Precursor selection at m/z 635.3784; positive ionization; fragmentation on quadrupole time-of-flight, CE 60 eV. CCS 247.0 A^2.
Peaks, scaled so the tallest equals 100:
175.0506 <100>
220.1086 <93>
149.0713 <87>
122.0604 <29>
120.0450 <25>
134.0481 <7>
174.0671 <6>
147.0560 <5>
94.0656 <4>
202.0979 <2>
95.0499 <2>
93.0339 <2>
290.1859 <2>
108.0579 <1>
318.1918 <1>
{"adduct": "[2M+H]+", "neutral_mass": "317.1852", "formula": "C16H23N5O2", "fragments": "94.0656 C6H8N+", "smiles": "CCN(C(=O)c1ccc(OC)c(-n2cnnn2)c1)C(C)C(C)C", "name": "N-ethyl-4-methoxy-N-(3-methylbutan-2-yl)-3-(1H-1,2,3,4-tetrazol-1-yl)benzamide"}
